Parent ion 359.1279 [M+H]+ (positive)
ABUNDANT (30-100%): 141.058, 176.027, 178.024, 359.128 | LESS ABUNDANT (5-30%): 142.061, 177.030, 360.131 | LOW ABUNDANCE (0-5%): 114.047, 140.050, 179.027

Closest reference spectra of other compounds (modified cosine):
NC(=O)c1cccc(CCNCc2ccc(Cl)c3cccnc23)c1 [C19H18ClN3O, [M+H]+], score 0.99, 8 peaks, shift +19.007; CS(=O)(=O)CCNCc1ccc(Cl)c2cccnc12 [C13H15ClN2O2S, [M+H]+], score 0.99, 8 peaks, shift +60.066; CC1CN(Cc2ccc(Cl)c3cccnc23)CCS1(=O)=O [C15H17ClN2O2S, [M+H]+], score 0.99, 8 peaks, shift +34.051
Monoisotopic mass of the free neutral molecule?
358.1197
Determine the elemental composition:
C18H19ClN4O2
Equivalents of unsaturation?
11
Groups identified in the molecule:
imide; tertiary amine; urea; benzene ring; pyridine; piperazine; aryl chloride
Predicted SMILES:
CCN1C(=O)C2CN(Cc3c(Cl)ccc4cccnc34)CCN2C1=O
MS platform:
Bruker timsTOF Pro 2
Collision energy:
stepped 20/40/60 eV
CCS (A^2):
182.4
